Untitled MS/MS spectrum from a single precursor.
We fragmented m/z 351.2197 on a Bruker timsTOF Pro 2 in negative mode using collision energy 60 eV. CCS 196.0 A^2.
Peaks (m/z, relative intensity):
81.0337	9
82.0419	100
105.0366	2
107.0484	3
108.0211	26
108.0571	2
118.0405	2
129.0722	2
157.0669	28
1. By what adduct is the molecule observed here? [M-H]-
2. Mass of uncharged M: 352.2263
3. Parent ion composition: C21H27N4O-
4. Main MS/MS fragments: 157.0669 C11H9O-, 108.0211 C4H2N3O-, 82.0419 C3H4N3-, 81.0337 C5H5O-
5. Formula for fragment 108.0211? C4H2N3O-
6. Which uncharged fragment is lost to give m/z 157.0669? C10H18N4
7. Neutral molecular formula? C21H28N4O
8. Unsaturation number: 10
9. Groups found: amide, tertiary amine, benzene ring, piperidine, pyrazole
10. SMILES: n1ccc(NC(=O)CC2CC2c2ccccc2)n1C1CCN(CC)CC1
